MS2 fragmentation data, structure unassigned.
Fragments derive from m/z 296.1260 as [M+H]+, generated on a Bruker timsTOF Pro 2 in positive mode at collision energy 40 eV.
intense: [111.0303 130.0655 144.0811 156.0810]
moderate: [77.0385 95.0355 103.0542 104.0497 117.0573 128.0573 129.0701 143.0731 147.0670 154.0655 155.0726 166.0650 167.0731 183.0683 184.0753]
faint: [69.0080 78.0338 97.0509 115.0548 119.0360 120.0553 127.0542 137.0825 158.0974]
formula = C14H13N7O
groups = amide, benzene ring
smiles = O=C(Nc1nnc[nH]1)c1nnn(-c2ccccc2)c1C1CC1
